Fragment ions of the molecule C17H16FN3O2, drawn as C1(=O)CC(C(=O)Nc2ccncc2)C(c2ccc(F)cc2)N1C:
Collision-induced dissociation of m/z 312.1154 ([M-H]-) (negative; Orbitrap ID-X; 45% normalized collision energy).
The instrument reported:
41.9981 (163) = CNO-
93.0453 (999) = C5H5N2-
112.0399 (91) = C5H6NO2-
118.0290 (41) = C7H4NO-
135.0609 (105) = C9H8F-
145.0402 (37) = C8H5N2O-
147.0558 (96) = C8H7N2O-
174.0428 (554) = C9H6N2O2-
175.0505 (141) = C9H7N2O2-
212.0878 (82)
